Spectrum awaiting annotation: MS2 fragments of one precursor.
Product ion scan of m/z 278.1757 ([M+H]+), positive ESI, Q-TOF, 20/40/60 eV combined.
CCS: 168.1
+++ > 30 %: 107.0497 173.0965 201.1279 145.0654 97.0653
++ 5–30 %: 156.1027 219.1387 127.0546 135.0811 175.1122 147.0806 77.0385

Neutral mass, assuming [M+H]+: 278.1757 - 1.0073 = 277.1684 Da.
For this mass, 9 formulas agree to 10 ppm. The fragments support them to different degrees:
C16H23NO3 +2.3 ppm, 95%
C10H24N5O2P +6.0 ppm, 51%
C9H20FN7O2 +7.8 ppm, 69%
Scoring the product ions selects C16H23NO3 (mass error +2.3 ppm, RDBE 6).
Formulas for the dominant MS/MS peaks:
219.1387 C14H19O2+, loss of C2H5NO
201.1279 C14H17O+, loss of C2H7NO2
173.0965 C12H13O+, loss of C4H11NO2
156.1027 C8H14NO2+, loss of C8H10O
145.0654 C10H9O+, loss of C6H15NO2
107.0497 C7H7O+, loss of C9H17NO2
97.0653 C6H9O+, loss of C10H15NO2
Answer: C16H23NO3, CCOc1ccc(C2(CNC(C)=O)CCOCC2)cc1
Exact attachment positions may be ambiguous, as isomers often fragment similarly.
